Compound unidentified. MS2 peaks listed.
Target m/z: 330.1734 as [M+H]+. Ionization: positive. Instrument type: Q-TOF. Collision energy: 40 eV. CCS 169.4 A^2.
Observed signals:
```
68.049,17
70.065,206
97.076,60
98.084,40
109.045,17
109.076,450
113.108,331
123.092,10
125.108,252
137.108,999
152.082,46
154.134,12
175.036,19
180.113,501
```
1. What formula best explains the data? C17H20FN5O
2. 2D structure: CCn1nc(C)c(CNC(=O)NCc2cc(C#N)ccc2F)c1C
